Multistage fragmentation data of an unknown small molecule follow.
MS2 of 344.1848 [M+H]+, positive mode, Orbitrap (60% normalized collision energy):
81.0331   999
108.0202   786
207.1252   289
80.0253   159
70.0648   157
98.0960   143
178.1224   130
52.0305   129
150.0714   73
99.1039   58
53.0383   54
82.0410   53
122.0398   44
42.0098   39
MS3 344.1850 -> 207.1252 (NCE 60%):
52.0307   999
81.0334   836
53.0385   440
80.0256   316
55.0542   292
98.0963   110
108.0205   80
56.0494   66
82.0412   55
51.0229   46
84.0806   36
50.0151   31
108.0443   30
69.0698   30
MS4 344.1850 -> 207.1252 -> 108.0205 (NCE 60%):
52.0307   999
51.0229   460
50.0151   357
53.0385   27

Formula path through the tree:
C20H26NO4+ -(C8H9O2)-> C12H17NO2+ -(C6H13N)-> C6H4O2+
{"formula": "C20H25NO4", "smiles": "CCOc1ccc(OCc2ccc(C(=O)N3CCC(C)CC3)o2)cc1"}
